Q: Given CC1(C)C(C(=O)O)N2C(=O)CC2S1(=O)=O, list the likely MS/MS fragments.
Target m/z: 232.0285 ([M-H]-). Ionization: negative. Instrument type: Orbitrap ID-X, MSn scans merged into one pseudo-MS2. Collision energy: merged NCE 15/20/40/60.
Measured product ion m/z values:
STRONG, > 30 %	43.0186 [C2H3O-]; 63.9621 [O2S-]; 188.0378 [C7H10NO3S-]
MEDIUM, 5–30 %	41.0030 [C2HO-]; 90.9856 [C2H3O2S-]; 96.0815 [C6H10N-]; 140.0712 [C7H10NO2-]; 232.0275 [C8H10NO5S-]
WEAK, ≤ 5 %	68.9979 [C3HO2-]; 70.0660 [C4H8N-]
